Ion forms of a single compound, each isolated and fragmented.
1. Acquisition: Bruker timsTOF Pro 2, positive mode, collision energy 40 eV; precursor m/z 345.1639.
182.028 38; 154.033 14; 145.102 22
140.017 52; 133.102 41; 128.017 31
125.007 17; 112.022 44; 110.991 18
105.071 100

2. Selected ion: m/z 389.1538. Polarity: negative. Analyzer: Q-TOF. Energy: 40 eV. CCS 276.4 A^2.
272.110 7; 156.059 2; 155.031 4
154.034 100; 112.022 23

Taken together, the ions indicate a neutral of 344.1566 from 345.1639 as [M+H]+; 344.1556 from 389.1538 as [M+HCOO]-.
FORMULA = C19H24N2O2S
FRAGMENTS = from the [M+HCOO]- precursor, 272.110 C16H18NOS-; 154.034 C7H8NOS-; 112.022 C5H6NS-
SMILES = CC(=O)NCc1ccc(C(=O)NCC(C)(C)c2ccc(C)cc2)s1
